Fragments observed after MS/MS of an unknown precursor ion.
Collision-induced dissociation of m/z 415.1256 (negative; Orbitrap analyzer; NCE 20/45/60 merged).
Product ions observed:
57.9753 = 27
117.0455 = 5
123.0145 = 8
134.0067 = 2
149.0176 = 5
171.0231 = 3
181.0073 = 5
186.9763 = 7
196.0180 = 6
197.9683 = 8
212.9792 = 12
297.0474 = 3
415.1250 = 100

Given [M-H]-, one obtains M = 415.1256 + 1.0073 = 416.1329 Da.
We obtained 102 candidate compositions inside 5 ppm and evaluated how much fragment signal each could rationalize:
C10H22F2N10O2S2 -1.9 ppm, 100%
C19H26ClFN2O3S -1.9 ppm, 84%
C20H24N4O2S2 -2.9 ppm, 100%
Equal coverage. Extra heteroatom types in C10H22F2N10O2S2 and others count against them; C20H24N4O2S2 stands (-2.9 ppm, RDBE 11).
Fragment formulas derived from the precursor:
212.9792 C7H5N2O2S2-, loss of C13H18N2
197.9683 C7H4NO2S2-, loss of C13H19N3
149.0176 C7H5N2S-, loss of C13H18N2O2S
123.0145 C6H5NS-, loss of C14H18N3O2S
57.9753 CNS-, loss of C19H23N3O2S
It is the C20H24N4O2S2 compound drawn as C(=S)(Nc1ccc(S(N)(=O)=O)cc1)N1CCN(CC=Cc2ccccc2)CC1.
